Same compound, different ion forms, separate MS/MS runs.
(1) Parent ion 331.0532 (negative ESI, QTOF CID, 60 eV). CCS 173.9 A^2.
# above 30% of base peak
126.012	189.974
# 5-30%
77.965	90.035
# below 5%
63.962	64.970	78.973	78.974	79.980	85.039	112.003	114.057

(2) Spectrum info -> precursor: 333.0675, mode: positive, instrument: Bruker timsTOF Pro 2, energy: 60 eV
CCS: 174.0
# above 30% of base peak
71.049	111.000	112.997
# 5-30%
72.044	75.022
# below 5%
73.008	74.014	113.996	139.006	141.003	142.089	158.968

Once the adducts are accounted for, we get 332.0605 from 331.0532 as [M-H]-, 332.0602 from 333.0675 as [M+H]+.
Formula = C13H17ClN2O4S
Fragments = from the [M+H]+ precursor, 111.000 C6H4Cl+, 75.022 C6H3+, 74.014 C6H2+, 72.044 C3H6NO+, 71.049 C4H7O+
Name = N-[2-(3-chlorobenzenesulfonamido)ethyl]oxolane-2-carboxamide
Smiles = O=C(NCCNS(=O)(=O)c1cccc(Cl)c1)C1CCCO1
